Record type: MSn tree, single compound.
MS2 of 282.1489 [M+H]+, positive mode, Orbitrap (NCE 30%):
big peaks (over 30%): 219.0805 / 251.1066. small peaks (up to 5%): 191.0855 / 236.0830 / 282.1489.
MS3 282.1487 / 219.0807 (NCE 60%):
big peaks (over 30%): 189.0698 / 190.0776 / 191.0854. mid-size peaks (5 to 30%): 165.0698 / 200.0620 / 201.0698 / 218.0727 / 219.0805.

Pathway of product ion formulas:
C18H20NO2+, minus C2H9NO gives C16H11O+
Empirical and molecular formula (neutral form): C18H19NO2. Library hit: (-)-Lirinidine. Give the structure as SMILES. c12c(O)c(OC)cc3c1C(Cc1ccccc1-2)N(C)CC3.
